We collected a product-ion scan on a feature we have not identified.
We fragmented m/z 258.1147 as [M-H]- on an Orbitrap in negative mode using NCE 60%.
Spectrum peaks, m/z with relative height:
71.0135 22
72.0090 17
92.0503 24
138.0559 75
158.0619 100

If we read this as [M-H]-, the neutral should be 258.1147 + 1.0073 = 259.1220 Da.
formula_candidates=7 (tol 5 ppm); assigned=C12H18FNO4; error=0.0 ppm; rdbe=4
Fragment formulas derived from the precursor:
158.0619 C7H9FNO2-, loss of a Boc group, as isobutene + CO2 (C5H8O2)
138.0559 C7H8NO2-, loss of C5H9FO2
92.0503 C6H6N-, loss of C6H11FO4
72.0090 C2H2NO2-, loss of C10H15FO2
71.0135 C3H3O2-, loss of C9H14FNO2
Putative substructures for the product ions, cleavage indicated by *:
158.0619 *N1C2CC(F)C(C2)C1C(=O)O
138.0559 *C1CC2CC1C(C(=O)O)N2*
The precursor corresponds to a C12H18FNO4 species with structure CC(C)(C)OC(=O)N1C2CC(F)C(C2)C1C(=O)O.
Mirror-image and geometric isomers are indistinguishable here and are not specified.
